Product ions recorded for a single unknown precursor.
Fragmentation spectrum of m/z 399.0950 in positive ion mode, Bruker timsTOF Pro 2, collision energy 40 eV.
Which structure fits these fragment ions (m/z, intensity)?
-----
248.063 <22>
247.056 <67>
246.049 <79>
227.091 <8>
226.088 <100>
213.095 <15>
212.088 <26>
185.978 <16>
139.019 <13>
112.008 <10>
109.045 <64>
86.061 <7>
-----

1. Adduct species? [M+H]+
2. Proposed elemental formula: C18H20ClFN2O3S
3. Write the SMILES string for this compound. O=S(=O)(Cc1cccc(F)c1)Nc1ccc(Cl)c(CN2CCOCC2)c1
